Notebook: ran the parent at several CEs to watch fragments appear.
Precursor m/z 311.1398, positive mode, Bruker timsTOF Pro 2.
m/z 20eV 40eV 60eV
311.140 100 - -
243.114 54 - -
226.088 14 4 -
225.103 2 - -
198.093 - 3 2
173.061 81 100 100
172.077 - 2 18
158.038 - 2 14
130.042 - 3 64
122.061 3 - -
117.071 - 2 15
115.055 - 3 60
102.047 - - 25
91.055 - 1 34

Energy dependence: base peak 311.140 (C18H19N2O3+) at low CE -> 173.061 (C11H9O2+) at high CE.
adduct: [M+H]+
fragments: 243.114 C14H15N2O2+; 173.061 C11H9O2+; 172.077 C11H10NO+; 158.038 C10H6O2+; 130.042 C9H6O+; 117.071 C9H9+; 115.055 C9H7+; 102.047 C8H6+
formula: C18H18N2O3
smiles: CCc1ccc2occ(C(=O)NCc3cnc(C4CC4)o3)c2c1
name: N-[(2-cyclopropyl-1,3-oxazol-5-yl)methyl]-5-ethyl-1-benzofuran-3-carboxamide
